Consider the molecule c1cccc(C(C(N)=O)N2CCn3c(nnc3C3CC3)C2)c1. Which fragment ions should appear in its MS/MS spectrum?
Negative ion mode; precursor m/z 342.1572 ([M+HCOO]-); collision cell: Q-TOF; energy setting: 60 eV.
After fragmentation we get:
* 41.029; 0.02 C2H3N-
* 121.065; 0.14 C8H9O-
* 122.072; 1.00 C6H8N3-
* 145.052; 0.18
